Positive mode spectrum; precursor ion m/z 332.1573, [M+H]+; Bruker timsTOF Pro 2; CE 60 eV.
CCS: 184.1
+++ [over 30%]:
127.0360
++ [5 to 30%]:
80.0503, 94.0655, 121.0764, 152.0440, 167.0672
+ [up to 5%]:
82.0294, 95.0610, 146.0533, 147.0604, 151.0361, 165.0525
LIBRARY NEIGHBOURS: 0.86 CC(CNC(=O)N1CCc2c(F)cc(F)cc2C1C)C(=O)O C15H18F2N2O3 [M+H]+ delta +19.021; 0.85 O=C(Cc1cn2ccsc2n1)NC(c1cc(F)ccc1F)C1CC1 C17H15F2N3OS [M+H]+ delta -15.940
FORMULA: C18H19F2N3O
FRAGMENTS: 167.0672 C10H9F2+, 165.0525 C10H7F2+, 152.0440 C9H6F2+, 151.0361 C9H5F2+, 147.0604 C10H8F+, 127.0360 C7H5F2+, 121.0764 C7H9N2+, 82.0294 C4H4NO+
RDBE: 10
SMILES: Cn1cc(C(=O)NC2CCCc3c(F)cc(F)cc32)c(C2CC2)n1
